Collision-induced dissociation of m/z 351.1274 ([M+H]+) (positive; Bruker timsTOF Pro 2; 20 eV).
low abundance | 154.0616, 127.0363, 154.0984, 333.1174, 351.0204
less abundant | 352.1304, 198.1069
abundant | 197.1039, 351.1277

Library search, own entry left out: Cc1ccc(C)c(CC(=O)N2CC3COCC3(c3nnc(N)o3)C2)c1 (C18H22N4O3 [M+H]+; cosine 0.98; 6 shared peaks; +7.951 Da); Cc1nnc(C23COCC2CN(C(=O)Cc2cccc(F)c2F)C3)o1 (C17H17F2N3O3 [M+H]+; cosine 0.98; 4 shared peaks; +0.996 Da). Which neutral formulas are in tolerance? C10H24ClFN4O4S (+3.0 ppm), C16H16F2N4O3 (+3.1 ppm), C14H13F3N8 (-4.0 ppm), C15H24ClFN2O2S (-8.5 ppm), C14H16ClFN8 (+8.8 ppm); 90 CHNOPSFCl formulas within 10 ppm. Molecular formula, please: C16H16F2N4O3. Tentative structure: Nc1nnc(C23COCC2CN(C(=O)Cc2ccc(F)cc2F)C3)o1.
